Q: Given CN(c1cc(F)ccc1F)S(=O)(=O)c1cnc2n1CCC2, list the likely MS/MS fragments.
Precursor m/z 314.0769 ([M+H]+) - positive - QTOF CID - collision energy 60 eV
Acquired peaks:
68.050 = 69; 80.050 = 67; 95.030 = 105 [C6H4F+]; 95.061 = 55 [C5H7N2+]; 107.061 = 113; 114.028 = 28; 122.041 = 20 [C7H5FN+]; 142.047 = 999 [C7H6F2N+]
CCS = 166.4
